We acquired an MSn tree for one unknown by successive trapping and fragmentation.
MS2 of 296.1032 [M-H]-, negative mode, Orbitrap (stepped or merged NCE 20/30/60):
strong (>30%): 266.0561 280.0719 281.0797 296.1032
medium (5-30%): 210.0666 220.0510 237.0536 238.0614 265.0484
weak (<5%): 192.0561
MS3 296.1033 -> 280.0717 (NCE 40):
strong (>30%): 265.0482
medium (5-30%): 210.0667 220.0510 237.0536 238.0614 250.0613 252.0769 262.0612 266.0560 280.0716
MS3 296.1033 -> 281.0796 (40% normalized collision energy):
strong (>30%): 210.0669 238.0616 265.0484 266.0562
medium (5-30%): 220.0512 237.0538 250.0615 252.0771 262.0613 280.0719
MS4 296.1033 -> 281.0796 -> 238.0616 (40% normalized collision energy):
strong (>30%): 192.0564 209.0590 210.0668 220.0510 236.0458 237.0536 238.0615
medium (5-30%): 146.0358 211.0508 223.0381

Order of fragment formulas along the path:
C16H14N3O3- -(CH4)-> C15H10N3O3-
C16H14N3O3- -(CH3)-> C15H11N3O3- -(C2H3O)-> C13H8N3O2-
{"formula": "C16H15N3O3", "class": "Benzodiazines", "name": "whi-p180", "smiles": "COc1cc2ncnc(Nc3cccc(O)c3)c2cc1OC"}
